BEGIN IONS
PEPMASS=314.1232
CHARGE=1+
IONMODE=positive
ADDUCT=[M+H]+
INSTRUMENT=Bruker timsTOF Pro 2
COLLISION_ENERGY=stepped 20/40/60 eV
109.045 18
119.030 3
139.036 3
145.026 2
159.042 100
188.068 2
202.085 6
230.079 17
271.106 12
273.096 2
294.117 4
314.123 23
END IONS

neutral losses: FH (hydrogen fluoride) to 294.117
formula: C13H14F3N5O
smiles: c1c(CN(C)C(=O)Cn2nnnc2C)cccc1C(F)(F)F
